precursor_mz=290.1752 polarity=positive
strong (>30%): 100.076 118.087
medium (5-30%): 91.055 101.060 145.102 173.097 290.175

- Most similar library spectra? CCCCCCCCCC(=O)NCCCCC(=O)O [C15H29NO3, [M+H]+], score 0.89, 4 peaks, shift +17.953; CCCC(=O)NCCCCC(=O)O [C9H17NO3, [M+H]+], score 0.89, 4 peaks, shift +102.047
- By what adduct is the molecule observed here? [M+H]+
- What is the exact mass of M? 289.1678
- What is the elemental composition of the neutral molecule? C17H23NO3
- What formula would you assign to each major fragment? 173.097 C12H13O+; 145.102 C11H13+; 118.087 C5H12NO2+; 101.060 C5H9O2+; 100.076 C5H10NO+; 91.055 C7H7+
- Motif-indicating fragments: 91.055 = benzyl/tropylium
- Identified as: 4-[2-(3-phenylcyclobutyl)acetamido]pentanoic acid
- Deduced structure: CC(CCC(=O)O)NC(=O)CC1CC(c2ccccc2)C1
- Instrument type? Bruker timsTOF Pro 2
- Collision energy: 20 eV
- Collision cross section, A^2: 172.6
